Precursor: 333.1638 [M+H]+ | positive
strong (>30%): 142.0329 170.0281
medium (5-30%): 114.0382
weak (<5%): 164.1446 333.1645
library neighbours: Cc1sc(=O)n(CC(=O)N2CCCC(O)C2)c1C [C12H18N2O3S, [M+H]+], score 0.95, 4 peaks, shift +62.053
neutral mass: 332.1558
candidate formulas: C18H24N2O2S (+2.0 ppm), C15H22F6O (-2.9 ppm), C12H26F2N2O4S (-4.9 ppm); 52 CHNOPSFCl formulas within 10 ppm
formula: C18H24N2O2S
fragments: 170.0281 C7H8NO2S+; 142.0329 C6H8NOS+; 114.0382 C5H8NS+
name: 2-(4,5-dimethyl-2-oxo-2,3-dihydro-1,3-thiazol-3-yl)-N-(2,5-dimethylphenyl)-N-(propan-2-yl)acetamide
smiles: Cc1ccc(C)c(N(C(=O)Cn2c(C)c(C)sc2=O)C(C)C)c1
instrument: Bruker timsTOF Pro 2
collision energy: 20 eV
ccs: 175.8
